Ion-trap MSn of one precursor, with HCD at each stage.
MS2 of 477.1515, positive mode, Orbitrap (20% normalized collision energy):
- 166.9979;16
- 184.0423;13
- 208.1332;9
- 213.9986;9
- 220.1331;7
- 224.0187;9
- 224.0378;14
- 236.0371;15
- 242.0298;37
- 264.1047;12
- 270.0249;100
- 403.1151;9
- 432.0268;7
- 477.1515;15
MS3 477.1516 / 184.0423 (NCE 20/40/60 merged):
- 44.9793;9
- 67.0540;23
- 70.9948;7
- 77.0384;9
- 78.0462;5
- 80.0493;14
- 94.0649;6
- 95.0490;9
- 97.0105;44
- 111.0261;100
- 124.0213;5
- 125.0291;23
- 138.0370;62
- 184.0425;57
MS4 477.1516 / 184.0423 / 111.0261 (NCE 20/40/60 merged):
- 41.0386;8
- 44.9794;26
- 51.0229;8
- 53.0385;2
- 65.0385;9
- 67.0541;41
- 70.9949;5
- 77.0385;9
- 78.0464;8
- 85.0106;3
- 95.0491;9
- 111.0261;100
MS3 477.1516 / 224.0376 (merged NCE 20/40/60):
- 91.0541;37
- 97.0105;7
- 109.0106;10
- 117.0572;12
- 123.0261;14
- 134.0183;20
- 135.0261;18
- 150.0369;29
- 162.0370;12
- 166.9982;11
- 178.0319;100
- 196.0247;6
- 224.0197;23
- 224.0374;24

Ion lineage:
C23H29N2O5S2+, minus C15H19NO3S gives C8H10NO2S+, minus C2H3NO2 gives C6H7S+
C23H29N2O5S2+, minus C13H19NO2S gives C10H10NO3S+
adduct	[M+H]+
formula	C23H28N2O5S2
class	Carboxylic acids and derivatives / Amino acids, peptides, and analogues
smiles	CCOC(=O)C(CCc1ccccc1)NC1CSC(c2cccs2)CN(CC(=O)O)C1=O
name	Temocapril
